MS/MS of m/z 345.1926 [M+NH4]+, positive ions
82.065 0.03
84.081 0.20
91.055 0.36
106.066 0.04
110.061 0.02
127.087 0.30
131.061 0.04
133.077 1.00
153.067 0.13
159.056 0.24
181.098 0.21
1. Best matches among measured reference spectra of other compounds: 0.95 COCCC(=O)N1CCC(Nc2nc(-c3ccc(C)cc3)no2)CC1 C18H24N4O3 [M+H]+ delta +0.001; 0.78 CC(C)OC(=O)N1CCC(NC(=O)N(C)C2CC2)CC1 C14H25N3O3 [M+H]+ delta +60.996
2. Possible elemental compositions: C18H21N3O3 (+1.5 ppm), C15H22FN3O4 (-2.0 ppm), C10H25N5O5S (+3.5 ppm), C13H27F2N3S2 (-8.2 ppm); 36 CHNOPSFCl formulas within 10 ppm
3. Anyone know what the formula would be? C18H21N3O3
4. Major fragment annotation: 181.098 C9H13N2O2+; 159.056 C9H7N2O+; 133.077 C8H9N2+; 127.087 C6H11N2O+; 84.081 C5H10N+
5. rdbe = 10
6. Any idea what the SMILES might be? CC(C)C(=O)N1CCCC1C(=O)Nc1ccc(-c2ncco2)cc1
7. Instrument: Bruker timsTOF Pro 2
8. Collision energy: 40 eV
9. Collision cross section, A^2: 181.6
